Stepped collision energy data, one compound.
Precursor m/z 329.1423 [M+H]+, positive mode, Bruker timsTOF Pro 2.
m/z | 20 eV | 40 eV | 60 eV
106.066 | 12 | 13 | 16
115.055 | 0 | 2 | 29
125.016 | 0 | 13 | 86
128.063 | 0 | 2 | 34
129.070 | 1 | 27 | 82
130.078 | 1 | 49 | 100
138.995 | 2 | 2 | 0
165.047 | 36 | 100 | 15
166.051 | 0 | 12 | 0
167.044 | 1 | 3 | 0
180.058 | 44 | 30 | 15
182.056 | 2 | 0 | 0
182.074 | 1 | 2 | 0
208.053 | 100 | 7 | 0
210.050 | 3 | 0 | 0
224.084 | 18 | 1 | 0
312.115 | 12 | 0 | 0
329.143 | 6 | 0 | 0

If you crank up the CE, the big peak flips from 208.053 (C11H11ClNO+) to 130.078 (C10H10+).
Question: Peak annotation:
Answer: 312.115 C19H19ClNO+, 224.084 C12H15ClNO+, 208.053 C11H11ClNO+, 180.058 C10H11ClN+, 165.047 C10H10Cl+, 130.078 C10H10+, 129.070 C10H9+, 128.063 C10H8+
Question: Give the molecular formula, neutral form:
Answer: C19H21ClN2O
Question: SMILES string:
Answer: C(N)(CC(=O)N1CCCC1c1ccc(Cl)cc1)c1ccccc1
